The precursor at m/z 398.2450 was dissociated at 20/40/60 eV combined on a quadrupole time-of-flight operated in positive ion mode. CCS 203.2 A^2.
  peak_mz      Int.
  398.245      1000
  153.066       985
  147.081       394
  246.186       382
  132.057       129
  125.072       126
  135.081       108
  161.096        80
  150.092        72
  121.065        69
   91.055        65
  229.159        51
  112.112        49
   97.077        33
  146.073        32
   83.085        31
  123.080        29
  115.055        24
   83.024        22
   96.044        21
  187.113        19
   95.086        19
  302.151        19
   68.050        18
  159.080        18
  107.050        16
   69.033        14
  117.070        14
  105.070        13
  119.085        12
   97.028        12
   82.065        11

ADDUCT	[M+H]+
PRECURSOR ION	C23H32N3O3+
DIAGNOSTIC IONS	121.065 = methoxybenzyl; 91.055 = benzyl/tropylium
FORMULA	C23H31N3O3
RDBE	10
GROUPS	amide; methoxy; benzene ring
NAME	1-(3-cyclohexyl-7-methoxy-1,2,3,4-tetrahydroisoquinolin-2-yl)-4-(3-methyl-1,2,4-oxadiazol-5-yl)butan-1-one
SMILES	COc1ccc2c(c1)CN(C(=O)CCCc1nc(C)no1)C(C1CCCCC1)C2
